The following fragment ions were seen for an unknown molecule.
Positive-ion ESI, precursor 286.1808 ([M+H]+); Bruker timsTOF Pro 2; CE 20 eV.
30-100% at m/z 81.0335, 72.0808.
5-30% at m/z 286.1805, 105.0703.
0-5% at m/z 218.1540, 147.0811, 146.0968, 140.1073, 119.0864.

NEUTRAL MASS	285.1729
PRECURSOR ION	C18H24NO2+
FRAGMENTS	105.0703 C8H9+, 81.0335 C5H5O+, 72.0808 C4H10N+
FORMULA	C18H23NO2
RDBE	8
GROUPS	amide; benzene ring; furan
SMILES	CC(CC(=O)N(Cc1ccco1)C(C)C)c1ccccc1
NAME	N-[(furan-2-yl)methyl]-3-phenyl-N-(propan-2-yl)butanamide
